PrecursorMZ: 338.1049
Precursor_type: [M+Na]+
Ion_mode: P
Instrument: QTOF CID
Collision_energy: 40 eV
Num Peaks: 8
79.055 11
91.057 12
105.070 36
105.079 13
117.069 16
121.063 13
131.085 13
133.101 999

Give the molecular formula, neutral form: C15H17N5OS. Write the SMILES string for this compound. Cc1cc(C)c(CSc2nnc(Cn3cncn3)o2)c(C)c1.
